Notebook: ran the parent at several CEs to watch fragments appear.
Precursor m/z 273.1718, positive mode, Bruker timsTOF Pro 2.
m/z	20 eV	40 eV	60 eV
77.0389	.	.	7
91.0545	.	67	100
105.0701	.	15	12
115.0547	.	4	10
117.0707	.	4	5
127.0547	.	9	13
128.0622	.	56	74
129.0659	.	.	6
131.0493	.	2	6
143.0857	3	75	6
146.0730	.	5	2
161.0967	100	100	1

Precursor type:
[M+H]+
From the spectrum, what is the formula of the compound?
C15H20N4O
Best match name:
2-tert-butyl-N-[1-(1H-1,2,4-triazol-3-yl)ethyl]benzamide
Connectivity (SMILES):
CC(NC(=O)c1ccccc1C(C)(C)C)c1nc[nH]n1
